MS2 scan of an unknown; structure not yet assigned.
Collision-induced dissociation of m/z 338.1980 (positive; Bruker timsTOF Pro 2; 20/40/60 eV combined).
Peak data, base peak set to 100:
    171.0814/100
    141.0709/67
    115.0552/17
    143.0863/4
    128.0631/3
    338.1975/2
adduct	[M+H]+
neutral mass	337.1903
precursor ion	C19H24N5O+
fragments	171.0814 C12H11O+, 143.0863 C11H11+, 141.0709 C11H9+, 115.0552 C9H7+
formula	C19H23N5O
groups	methoxy, primary amine, tertiary amine, benzene ring, pyrrolidine
smiles	COc1ccc2ccccc2c1CN1CCC(n2cc(CN)nn2)C1
